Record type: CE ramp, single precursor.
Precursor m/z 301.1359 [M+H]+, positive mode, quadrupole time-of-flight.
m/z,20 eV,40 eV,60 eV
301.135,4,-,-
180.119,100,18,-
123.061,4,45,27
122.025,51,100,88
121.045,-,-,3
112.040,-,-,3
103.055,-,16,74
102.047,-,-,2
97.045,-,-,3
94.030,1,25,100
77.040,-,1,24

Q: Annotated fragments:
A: 180.119 C11H15FN+; 123.061 C8H8F+; 122.025 C6H4NO2+
Q: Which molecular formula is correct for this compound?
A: C17H17FN2O2
Q: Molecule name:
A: N-cyclopropyl-N-[2-(3-fluorophenyl)ethyl]-2-hydroxypyridine-3-carboxamide
Q: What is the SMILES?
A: O=C(c1cccnc1O)N(CCc1cccc(F)c1)C1CC1
